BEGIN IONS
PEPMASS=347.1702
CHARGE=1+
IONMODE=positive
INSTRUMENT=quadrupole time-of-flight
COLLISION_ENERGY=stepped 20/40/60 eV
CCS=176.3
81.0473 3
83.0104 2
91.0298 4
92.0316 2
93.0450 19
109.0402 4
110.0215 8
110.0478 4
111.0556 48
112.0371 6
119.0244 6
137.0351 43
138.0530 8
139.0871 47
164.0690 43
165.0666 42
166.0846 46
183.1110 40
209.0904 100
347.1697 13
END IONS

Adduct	[M+H]+
Neutral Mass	346.1617
Fragments	209.0904 C8H12F3N2O+; 183.1110 C7H14F3N2+; 166.0846 C7H11F3N+; 165.0666 C8H9N2O2+; 164.0690 C7H9F3N+; 139.0871 C7H11N2O+; 137.0351 C6H5N2O2+; 111.0556 C5H7N2O+
Formula	C15H21F3N4O2
Rdbe	6
Smiles	C(F)(F)(F)CN1CCC(CNC(=O)Nc2cccnc2OCC)C1
